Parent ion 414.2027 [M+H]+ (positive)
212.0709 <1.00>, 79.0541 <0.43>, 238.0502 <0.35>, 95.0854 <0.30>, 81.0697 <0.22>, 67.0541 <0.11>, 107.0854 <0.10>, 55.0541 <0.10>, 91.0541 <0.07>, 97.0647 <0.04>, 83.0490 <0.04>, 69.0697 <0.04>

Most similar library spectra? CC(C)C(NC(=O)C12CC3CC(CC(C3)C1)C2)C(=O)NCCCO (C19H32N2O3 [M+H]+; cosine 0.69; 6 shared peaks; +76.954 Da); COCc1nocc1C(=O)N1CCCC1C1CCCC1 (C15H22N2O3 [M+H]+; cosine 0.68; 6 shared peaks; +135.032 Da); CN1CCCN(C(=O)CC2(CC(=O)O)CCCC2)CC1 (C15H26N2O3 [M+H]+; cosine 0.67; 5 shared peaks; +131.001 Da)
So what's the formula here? C22H27N3O5
Sum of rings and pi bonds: 11
Best-matching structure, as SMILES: C(CCO)(NC(=O)Nc1ccc(Oc2ccccc2C(N)=O)cc1)C1CCOCC1
Instrument: Orbitrap ID-X
CE: NCE 60
